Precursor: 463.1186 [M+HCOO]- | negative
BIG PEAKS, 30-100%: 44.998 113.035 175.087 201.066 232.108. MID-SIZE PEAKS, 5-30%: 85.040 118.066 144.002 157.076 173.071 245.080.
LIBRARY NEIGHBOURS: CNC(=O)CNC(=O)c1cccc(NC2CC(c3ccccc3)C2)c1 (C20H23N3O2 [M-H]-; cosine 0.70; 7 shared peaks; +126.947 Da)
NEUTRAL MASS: 418.1208
FORMULA: C20H20ClFN4O3
SMILES: CNC(=O)CNC(=O)c1cccc(NC2CCN(c3ccc(Cl)c(F)c3)C2=O)c1
INSTRUMENT: Orbitrap ID-X
COLLISION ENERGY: 60% (normalized)
